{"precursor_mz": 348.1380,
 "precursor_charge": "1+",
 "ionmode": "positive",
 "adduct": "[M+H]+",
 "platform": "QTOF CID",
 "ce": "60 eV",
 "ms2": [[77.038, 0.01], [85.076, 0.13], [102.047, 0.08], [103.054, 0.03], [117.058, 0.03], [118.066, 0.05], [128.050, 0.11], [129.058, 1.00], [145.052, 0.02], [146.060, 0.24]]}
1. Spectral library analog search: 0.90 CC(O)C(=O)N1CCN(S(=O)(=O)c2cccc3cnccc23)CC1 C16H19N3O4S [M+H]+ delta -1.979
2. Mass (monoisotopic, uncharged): 347.1304
3. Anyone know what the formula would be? C17H21N3O3S
4. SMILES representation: CCCC(=O)N1CCN(S(=O)(=O)c2cccc3cnccc23)CC1
